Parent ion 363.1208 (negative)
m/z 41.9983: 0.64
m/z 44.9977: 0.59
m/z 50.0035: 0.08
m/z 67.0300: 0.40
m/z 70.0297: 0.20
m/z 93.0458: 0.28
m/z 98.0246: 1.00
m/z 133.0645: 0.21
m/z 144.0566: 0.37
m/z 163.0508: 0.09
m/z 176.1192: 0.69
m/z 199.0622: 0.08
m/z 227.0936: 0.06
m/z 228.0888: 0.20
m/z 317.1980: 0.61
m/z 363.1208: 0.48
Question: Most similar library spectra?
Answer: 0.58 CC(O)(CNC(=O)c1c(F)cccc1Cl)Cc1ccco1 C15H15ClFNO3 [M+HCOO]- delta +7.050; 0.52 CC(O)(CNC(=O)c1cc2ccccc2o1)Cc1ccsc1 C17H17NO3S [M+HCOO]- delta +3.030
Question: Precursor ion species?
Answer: [M-H]-
Question: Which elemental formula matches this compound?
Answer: C18H16N6O3
Question: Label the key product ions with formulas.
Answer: 144.0566 C8H6N3-, 93.0458 C5H5N2-, 70.0297 C3H4NO-, 67.0300 C3H3N2-, 41.9983 CNO-
Question: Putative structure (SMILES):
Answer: O=C(CCc1nc(-c2ccco2)no1)NCc1ccnc(-n2ccnc2)c1
Question: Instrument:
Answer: Orbitrap ID-X, MSn scans merged into one pseudo-MS2
Question: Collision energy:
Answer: stepped or merged NCE 20/30/40/60
